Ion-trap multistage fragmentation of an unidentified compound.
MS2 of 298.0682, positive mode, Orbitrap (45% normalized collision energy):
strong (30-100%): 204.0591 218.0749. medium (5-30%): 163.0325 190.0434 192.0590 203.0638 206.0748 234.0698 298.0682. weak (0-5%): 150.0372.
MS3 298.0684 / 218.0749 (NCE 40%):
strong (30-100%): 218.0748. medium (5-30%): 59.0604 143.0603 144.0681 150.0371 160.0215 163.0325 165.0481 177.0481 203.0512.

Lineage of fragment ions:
C12H16N3O2S2+, minus CH4O2S gives C11H12N3S+
How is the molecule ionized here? [M+H]+. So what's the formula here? C12H15N3O2S2. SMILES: Cc1nc(N2CC(S(C)(=O)=O)C2)c2c(C)csc2n1.
